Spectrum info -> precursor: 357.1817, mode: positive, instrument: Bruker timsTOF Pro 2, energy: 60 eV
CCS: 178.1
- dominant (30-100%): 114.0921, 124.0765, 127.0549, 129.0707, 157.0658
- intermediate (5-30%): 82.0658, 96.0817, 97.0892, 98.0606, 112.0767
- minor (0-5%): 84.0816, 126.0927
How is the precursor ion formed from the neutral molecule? [M+H]+
Best-fit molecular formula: C20H24N2O4
Putative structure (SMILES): c12ccccc1cccc2OCC(=O)N1CCCC1(COC)C(=O)NC
